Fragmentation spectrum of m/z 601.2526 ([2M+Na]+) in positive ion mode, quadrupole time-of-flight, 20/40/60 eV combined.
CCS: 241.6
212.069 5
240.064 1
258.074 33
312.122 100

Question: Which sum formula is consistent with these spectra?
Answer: C16H19NO4
Question: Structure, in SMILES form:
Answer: CC(O)(CN1Cc2ccccc2C1=O)C(=O)OCC1CC1
